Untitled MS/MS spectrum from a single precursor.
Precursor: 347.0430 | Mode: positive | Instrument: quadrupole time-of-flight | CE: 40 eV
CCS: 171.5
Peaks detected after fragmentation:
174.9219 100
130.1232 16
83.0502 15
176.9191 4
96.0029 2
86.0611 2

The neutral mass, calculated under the [M+H]+ assumption, is 347.0430 - 1.0073 = 346.0357 Da.
Allowing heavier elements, C13H19BrN2O2S fits at +1.9 ppm (RDBE 5).
Formulas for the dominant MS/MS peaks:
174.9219 C5H4BrS+, loss of C8H16N2O2
130.1232 C7H16NO+, loss of C6H4BrNOS
83.0502 C5H7O+, loss of C8H13BrN2OS
Likely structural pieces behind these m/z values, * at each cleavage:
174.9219 *Cc1cc(Br)cs1
130.1232 *N(CC)CC1CCOC1
83.0502 *CC1CCOC1
Final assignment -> 1-[(4-bromothiophen-2-yl)methyl]-3-ethyl-3-[(oxolan-3-yl)methyl]urea, C13H19BrN2O2S, CCN(CC1CCOC1)C(=O)NCc1cc(Br)cs1
Stereochemistry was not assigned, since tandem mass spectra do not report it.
